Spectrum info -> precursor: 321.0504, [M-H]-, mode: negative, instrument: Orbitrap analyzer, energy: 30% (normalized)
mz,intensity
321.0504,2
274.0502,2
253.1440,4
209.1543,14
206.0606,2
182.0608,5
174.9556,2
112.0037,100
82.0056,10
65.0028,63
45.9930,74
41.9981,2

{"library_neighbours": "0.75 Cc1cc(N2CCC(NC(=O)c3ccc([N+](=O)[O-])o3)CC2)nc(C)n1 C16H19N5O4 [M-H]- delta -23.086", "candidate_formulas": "C18H11FN2OS (+0.2 ppm), C14H14ClF3O3 (-2.1 ppm), C17H10N2O5 (-4.0 ppm), C11H8F2N8S (+5.0 ppm); 50 CHNOPSFCl formulas within 5 ppm", "formula": "C17H10N2O5", "groups": "amide; nitro; benzene ring; furan", "smiles": "O=[N+]([O-])c1ccc(C(=O)Nc2ccc3c(c2)oc2ccccc23)o1"}
